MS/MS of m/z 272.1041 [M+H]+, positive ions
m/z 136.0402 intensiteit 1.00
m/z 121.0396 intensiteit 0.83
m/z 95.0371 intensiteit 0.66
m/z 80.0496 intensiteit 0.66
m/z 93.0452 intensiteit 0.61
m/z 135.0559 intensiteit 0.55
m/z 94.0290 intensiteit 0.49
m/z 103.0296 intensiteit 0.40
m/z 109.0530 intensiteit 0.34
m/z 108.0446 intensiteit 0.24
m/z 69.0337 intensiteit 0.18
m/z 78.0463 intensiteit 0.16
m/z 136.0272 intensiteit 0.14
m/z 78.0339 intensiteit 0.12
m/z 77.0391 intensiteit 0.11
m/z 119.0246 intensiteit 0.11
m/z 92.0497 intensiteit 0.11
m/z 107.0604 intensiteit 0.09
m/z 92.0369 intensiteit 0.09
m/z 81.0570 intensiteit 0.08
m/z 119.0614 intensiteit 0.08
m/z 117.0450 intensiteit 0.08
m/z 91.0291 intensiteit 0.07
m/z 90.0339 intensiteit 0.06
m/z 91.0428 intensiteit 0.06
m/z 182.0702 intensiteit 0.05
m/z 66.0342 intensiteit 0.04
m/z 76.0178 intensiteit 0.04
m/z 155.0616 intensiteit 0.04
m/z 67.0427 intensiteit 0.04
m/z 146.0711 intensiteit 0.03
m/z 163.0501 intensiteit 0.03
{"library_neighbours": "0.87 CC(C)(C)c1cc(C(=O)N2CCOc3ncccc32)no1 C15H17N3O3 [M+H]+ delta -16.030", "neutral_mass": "271.0957", "candidate_formulas": "C9H16F3N3OS (+0.8 ppm), C12H18NO4P (-1.9 ppm), C14H13N3O3 (+4.2 ppm), C8H14N7O2P (+8.0 ppm), C9H22ClN3S2 (+9.1 ppm); 25 CHNOPSFCl formulas within 10 ppm", "formula": "C14H13N3O3", "precursor_ion": "C14H14N3O3+", "rdbe": "10", "smiles": "O=C(c1cc(C2CC2)on1)N1CCOc2ncccc21", "instrument": "Bruker timsTOF Pro 2", "collision_energy": "60 eV"}
